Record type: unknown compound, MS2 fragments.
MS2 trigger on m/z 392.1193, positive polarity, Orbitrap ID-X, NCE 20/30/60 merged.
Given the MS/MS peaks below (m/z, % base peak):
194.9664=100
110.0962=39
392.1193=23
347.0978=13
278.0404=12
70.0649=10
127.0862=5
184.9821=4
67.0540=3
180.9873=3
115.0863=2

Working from [M+H]+: M = 392.1193 - 1.0073 = 391.1120 Da.
73 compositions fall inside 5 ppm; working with C19H22ClN3O2S (-0.3 ppm; RDBE 10).
Working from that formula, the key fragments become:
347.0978 C18H20ClN2OS+, loss of formamide (or NH3 + CO) (CH3NO)
278.0404 C14H13ClNOS+, loss of C5H10N2O
194.9664 C9H4ClOS+, loss of C10H19N3O
127.0862 C6H11N2O+, loss of C13H12ClNOS
110.0962 C7H12N+, loss of C12H11ClN2O2S
70.0649 C4H8N+, loss of C15H15ClN2O2S; pyrrolinium (proline/pyrrolidine immonium)
Substructures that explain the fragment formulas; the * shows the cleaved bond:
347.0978 *C1CCCN1C1CCN(C(=O)c2cc3c(Cl)cccc3s2)CC1
278.0404 *C1CCN(C(=O)c2cc3c(Cl)cccc3s2)CC1
194.9664 *C(=O)c1cc2c(Cl)cccc2s1
127.0862 *C(*)N1CCCC1C(N)=O
Answer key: 1-[1-(4-chloro-1-benzothiophene-2-carbonyl)piperidin-4-yl]pyrrolidine-2-carboxamide (C19H22ClN3O2S); SMILES NC(=O)C1CCCN1C1CCN(C(=O)c2cc3c(Cl)cccc3s2)CC1
Stereo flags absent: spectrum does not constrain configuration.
